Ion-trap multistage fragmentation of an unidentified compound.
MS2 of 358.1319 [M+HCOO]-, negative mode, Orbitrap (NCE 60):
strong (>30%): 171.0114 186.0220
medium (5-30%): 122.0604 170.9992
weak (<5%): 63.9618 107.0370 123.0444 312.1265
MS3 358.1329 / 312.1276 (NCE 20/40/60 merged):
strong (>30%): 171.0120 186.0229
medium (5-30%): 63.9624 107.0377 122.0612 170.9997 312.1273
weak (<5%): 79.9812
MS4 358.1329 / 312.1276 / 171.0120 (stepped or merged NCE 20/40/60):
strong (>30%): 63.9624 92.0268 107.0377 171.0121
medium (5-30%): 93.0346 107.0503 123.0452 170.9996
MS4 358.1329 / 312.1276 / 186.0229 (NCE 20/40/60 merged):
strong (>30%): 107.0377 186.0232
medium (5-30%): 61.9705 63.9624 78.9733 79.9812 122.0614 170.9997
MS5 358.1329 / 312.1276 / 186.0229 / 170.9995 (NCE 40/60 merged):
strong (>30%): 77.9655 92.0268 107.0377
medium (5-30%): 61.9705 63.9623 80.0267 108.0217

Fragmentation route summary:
C16H24NO6S-, minus CH2O2 gives C15H22NO4S-, minus C8H15NO gives C7H7O3S-
C16H24NO6S-, minus CH2O2 gives C15H22NO4S-, minus C8H14O gives C7H8NO3S-, minus CH3 gives C6H5NO3S-
1. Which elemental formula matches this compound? C15H23NO4S
2. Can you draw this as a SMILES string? COc1cccc(S(=O)(=O)NCC(O)C2CCCCC2)c1
